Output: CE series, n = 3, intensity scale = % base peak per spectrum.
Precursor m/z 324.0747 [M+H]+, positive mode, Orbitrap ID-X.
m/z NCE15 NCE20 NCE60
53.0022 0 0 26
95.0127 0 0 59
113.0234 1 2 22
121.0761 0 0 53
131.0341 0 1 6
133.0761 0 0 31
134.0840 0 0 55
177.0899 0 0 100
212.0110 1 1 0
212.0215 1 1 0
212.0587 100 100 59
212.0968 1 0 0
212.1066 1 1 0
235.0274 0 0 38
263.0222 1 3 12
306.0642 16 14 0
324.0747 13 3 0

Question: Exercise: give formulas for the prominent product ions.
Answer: 306.0642 C14H13ClN3O3+, 263.0222 C12H8ClN2O3+, 235.0274 C11H8ClN2O2+, 212.0587 C9H11ClN3O+, 134.0840 C8H10N2+, 133.0761 C8H9N2+, 113.0234 C5H5O3+, 95.0127 C5H3O2+
Question: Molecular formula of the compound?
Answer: C14H14ClN3O4
Question: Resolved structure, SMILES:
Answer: O=C1NCCN1c1cc(NC(=O)C2(C(=O)O)CC2)ccc1Cl
